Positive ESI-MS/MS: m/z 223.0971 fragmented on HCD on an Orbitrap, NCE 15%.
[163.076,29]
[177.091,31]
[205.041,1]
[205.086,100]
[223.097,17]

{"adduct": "[M+H]+", "formula": "C12H14O4", "fragments": "205.086 C12H13O3+; 177.091 C11H13O2+; 163.076 C10H11O2+", "neutral_losses": "H2O (water) to 205.086", "rdbe": "6", "smiles": "CC1=CC2=C(C)C(=O)C(C)(O)C(O)C2=CO1"}
